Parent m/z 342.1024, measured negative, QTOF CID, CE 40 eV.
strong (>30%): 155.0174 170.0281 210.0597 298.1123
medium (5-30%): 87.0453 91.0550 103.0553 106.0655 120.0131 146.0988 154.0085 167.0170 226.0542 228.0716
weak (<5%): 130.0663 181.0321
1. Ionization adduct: [M-H]-
2. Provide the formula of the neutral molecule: C15H21NO6S
3. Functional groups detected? carboxylic acid, sulfonamide, benzene ring
4. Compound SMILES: Cc1cccc(S(=O)(=O)NC(C)COC2CCOC2)c1C(=O)O
